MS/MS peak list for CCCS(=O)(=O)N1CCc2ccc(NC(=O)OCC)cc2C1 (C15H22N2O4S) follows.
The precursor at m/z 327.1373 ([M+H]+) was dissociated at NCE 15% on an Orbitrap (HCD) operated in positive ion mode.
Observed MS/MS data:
mz	intensity
327.135	16
299.106	21
281.096	100
221.129	10
220.121	3
193.097	4
175.086	7
